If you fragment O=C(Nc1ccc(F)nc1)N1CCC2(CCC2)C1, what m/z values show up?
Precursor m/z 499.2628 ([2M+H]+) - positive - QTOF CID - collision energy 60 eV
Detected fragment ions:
+++ (30-100%): 139.030 [C6H4FN2O+]
++ (5-30%): 112.112 [C7H14N+] 95.086 [C7H11+]
Ion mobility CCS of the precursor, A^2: 224.7
